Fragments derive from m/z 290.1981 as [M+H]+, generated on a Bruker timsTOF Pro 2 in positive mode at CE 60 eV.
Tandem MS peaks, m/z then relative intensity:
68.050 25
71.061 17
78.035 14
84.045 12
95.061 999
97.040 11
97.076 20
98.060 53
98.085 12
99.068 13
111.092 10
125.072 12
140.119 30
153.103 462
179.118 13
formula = C15H23N5O
smiles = CCc1nnc(C2CCCN(Cc3n[nH]cc3C)C2C)o1
